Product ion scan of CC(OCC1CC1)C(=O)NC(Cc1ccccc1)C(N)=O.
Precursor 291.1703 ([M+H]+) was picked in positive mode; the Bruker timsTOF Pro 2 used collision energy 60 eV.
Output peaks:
77.039,0.21 [C6H5+]
91.055,0.17 [C7H7+]
93.070,0.13 [C7H9+]
103.055,0.81 [C8H7+]
105.070,0.04 [C8H9+]
117.058,0.05 [C8H7N+]
120.081,1.00 [C8H10N+]
130.065,0.08 [C9H8N+]
